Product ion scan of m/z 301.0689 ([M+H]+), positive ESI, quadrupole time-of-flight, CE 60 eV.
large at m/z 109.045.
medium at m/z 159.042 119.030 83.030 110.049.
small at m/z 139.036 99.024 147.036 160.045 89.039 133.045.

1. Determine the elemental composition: C14H11F3O4
2. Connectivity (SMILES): O=c1cc(CO)occ1OCc1ccccc1C(F)(F)F
3. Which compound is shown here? 2-(hydroxymethyl)-5-{[2-(trifluoromethyl)phenyl]methoxy}-4H-pyran-4-one
